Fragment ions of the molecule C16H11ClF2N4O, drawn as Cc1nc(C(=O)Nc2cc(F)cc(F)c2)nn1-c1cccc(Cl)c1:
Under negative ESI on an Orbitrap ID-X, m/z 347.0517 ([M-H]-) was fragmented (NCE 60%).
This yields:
192.032 | 100; 41.014 | 64; 150.010 | 44; 65.014 | 37 (C3HN2-); 151.006 | 37; 126.011 | 15
